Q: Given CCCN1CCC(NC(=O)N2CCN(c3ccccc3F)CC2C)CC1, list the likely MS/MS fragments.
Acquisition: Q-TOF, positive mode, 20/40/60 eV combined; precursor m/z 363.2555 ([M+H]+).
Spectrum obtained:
84.0816 [4] "C5H10N+", 124.1132 [2] "C8H14N+", 126.1288 [20] "C8H16N+", 152.0880 [3] "C9H11FN+", 169.1350 [100] "C9H17N2O+", 195.1303 [9] "C11H16FN2+", 363.2560 [18] "C20H32FN4O+"
Ion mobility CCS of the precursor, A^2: 194.2
